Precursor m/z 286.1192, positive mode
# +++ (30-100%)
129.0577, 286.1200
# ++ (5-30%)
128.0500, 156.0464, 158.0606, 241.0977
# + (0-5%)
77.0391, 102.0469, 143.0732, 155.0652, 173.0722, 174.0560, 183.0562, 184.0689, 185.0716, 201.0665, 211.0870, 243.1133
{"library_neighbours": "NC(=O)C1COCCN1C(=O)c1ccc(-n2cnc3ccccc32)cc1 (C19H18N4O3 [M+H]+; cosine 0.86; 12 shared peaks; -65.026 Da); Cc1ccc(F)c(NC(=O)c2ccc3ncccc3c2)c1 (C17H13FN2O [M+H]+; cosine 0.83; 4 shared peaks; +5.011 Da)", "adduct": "[M+H]+", "formula": "C15H15N3O3", "fragments": "241.0977 C14H13N2O2+, 158.0606 C10H8NO+, 156.0464 C10H6NO+, 129.0577 C9H7N+, 128.0500 C9H6N+", "neutral_losses": "CH3NO (formamide (or NH3 + CO)) to 241.0977", "smiles": "NC(=O)C1COCCN1C(=O)c1ccc2ncccc2c1", "instrument": "Bruker timsTOF Pro 2", "collision_energy": "20/40/60 eV combined", "ccs": "168.1"}
